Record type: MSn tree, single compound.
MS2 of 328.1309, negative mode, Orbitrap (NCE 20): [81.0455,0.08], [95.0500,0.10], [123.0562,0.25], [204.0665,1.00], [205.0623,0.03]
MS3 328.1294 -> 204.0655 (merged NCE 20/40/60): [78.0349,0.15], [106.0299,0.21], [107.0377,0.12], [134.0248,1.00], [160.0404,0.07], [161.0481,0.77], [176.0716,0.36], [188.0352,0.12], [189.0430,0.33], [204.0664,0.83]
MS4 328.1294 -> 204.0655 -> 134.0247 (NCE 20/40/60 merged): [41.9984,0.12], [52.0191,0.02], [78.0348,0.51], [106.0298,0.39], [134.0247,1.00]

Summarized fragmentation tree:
C17H18N3O4- -(C6H8N2O)-> C11H10NO3- -(C4H6O)-> C7H4NO2-
Name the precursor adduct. [M-H]-
Which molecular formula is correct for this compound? C17H19N3O4
Connectivity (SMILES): COc1ccc(NC(=O)CCC(=O)NN=Cc2ccc(C)o2)cc1
